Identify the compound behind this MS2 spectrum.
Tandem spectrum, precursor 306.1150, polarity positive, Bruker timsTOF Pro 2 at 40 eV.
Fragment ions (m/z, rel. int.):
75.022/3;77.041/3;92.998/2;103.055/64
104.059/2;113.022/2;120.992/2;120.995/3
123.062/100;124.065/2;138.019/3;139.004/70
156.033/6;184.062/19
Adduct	[M+H]+
Formula	C16H16FNO4
Smiles	c1c(C(=O)O)coc1C(=O)N(CC)C(C)c1ccc(F)cc1
